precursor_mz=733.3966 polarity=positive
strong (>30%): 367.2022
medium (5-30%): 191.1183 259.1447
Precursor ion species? [2M+H]+. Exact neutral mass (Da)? 366.1943. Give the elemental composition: C22H26N2O3. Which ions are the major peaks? 367.2022 C22H27N2O3+; 259.1447 C15H19N2O2+; 191.1183 C11H15N2O+. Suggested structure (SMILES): N(C(=O)CCCOc1ccc(C)cc1)c1ccc(C(=O)N2CCCC2)cc1. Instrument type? Bruker timsTOF Pro 2. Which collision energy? 40 eV. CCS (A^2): 268.5.
